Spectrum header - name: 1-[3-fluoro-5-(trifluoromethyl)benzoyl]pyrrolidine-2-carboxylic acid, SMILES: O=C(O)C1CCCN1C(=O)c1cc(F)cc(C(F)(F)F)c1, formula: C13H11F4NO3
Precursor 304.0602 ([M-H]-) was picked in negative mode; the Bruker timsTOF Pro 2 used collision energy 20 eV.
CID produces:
Mz 163.0177 Int 242 C7H3F4-
Mz 212.0334 Int 21 C10H5F3NO-
Mz 220.0583 Int 302 C12H8F2NO-
Mz 232.0389 Int 22 C10H6F4NO-
Mz 240.0642 Int 1000 C12H9F3NO-
Mz 260.0708 Int 373 C12H10F4NO-
Mz 304.0611 Int 502 C13H10F4NO3-
CCS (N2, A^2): 162.7
